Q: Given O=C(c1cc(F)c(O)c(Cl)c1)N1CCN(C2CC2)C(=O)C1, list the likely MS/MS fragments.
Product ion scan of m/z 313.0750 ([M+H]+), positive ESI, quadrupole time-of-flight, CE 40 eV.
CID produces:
m/z (Th)	I(rel) (%)	Annotation
84.0813	2	C5H10N+
112.0997	3	C6H12N2+
113.1074	4	C6H13N2+
116.9907	9	C5H3ClF+
144.9855	8	C6H3ClFO+
172.9803	100	C7H3ClFO2+
216.0229	3	C9H8ClFNO2+
256.0537	4	C12H12ClFNO2+
CCS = 172.8
